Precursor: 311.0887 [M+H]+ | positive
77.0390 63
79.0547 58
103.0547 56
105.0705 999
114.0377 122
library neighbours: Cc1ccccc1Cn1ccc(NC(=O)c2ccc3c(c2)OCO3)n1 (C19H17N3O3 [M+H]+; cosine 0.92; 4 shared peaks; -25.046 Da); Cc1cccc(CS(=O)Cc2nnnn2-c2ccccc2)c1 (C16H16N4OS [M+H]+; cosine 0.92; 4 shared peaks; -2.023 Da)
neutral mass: 310.0810
candidate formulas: C10H15FN2O8 (+0.6 ppm), C14H18N2O2S2 (+1.5 ppm), C10H15F5O5 (-8.2 ppm), C12H17F3N2S2 (+9.3 ppm); 65 CHNOPSFCl formulas within 10 ppm
formula: C14H18N2O2S2
precursor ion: C14H19N2O2S2+
fragments: 114.0377 C5H8NS+, 105.0705 C8H9+, 77.0390 C6H5+
diagnostic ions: 77.0390 = phenyl
smiles: Cc1cnc(CCNS(=O)(=O)Cc2ccccc2C)s1
instrument: Bruker timsTOF Pro 2
collision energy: 40 eV
ccs: 169.0
